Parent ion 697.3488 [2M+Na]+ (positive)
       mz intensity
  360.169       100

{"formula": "C20H23N3O2", "instrument": "Bruker timsTOF Pro 2", "collision_energy": "40 eV", "ccs": "262.0"}
